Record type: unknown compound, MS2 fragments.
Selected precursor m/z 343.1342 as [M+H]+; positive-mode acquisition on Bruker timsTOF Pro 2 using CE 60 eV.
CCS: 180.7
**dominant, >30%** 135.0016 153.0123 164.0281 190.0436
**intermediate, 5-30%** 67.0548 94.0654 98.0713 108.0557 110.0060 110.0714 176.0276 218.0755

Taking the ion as [M+H]+, the neutral mass is 343.1342 - 1.0073 = 342.1269 Da.
Only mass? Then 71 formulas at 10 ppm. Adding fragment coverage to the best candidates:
C11H21F2N4O4P +0.2 ppm, 100%
C10H17F3N6O4 +1.7 ppm, 100%
C16H18N6OS +1.9 ppm, 100%
C13H16F2N6O3 +5.1 ppm, 100%
Equal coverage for C16H18N6OS and C10H17F3N6O4 in the MS/MS; the formula we report is C16H18N6OS (+1.9 ppm, RDBE 11).
Given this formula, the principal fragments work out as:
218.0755 C11H12N3S+, loss of C5H7N3O
190.0436 C9H8N3S+, loss of C7H11N3O
176.0276 C8H6N3S+, loss of C8H13N3O
164.0281 C7H6N3S+, loss of C9H13N3O
135.0016 C6H3N2S+, loss of C10H16N4O
108.0557 C5H6N3+, loss of C11H13N3OS
98.0713 C4H8N3+, loss of C12H11N3OS
94.0654 C6H8N+, loss of C10H11N5OS
67.0548 C5H7+, loss of C11H12N6OS
Substructure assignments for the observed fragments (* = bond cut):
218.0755 *C1CCCN(c2ncnc3sccc23)C1
135.0016 *c1ncnc2sccc12
98.0713 *Nc1cc(C)n[nH]1
Conclusion: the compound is Cc1cc(NC(=O)C2CCCN(c3ncnc4sccc34)C2)[nH]n1, formula C16H18N6OS.
